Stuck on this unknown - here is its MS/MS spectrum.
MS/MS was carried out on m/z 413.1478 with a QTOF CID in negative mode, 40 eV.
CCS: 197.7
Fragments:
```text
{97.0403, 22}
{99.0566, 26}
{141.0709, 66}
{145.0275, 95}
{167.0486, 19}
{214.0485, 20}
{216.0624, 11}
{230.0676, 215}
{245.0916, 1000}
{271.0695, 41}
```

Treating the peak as [M-H]- leaves a neutral of 413.1478 + 1.0073 = 414.1551 Da.
Tolerance 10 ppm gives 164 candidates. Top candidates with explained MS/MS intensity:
C17H23FN4O7 0.0 ppm, 100%
C13H19F5N8O2 -0.1 ppm, 100%
C21H18N8O2 -0.5 ppm, 100%
C23H21F3N2O2 -1.1 ppm, 100%
No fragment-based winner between C23H21F3N2O2 and C21H18N8O2; C23H21F3N2O2 is assigned (-1.1 ppm, RDBE 13).
Proposed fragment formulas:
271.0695 C12H10F3N2O2-, loss of C11H10
245.0916 C11H12F3N2O-, loss of C12H8O
230.0676 C10H9F3N2O-, loss of C13H11O
145.0275 C7H4F3-, loss of C16H16N2O2
141.0709 C11H9-, loss of C12H11F3N2O2
Give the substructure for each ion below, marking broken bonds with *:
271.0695 *C(=O)NCC(=O)NC(C)c1cccc(C(F)(F)F)c1
245.0916 *NCC(=O)NC(C)c1cccc(C(F)(F)F)c1
230.0676 *NCC(=O)NC(*)c1cccc(C(F)(F)F)c1
145.0275 *c1cccc(C(F)(F)F)c1
Identification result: 2-[2-(naphthalen-1-yl)acetamido]-N-{1-[3-(trifluoromethyl)phenyl]ethyl}acetamide (C23H21F3N2O2) with SMILES CC(NC(=O)CNC(=O)Cc1cccc2ccccc12)c1cccc(C(F)(F)F)c1.
Isomers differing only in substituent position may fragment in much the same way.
